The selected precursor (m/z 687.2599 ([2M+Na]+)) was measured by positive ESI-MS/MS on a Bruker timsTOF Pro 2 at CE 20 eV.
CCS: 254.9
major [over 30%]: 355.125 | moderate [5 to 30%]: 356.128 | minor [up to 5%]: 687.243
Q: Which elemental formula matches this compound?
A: C15H19F3N2O3
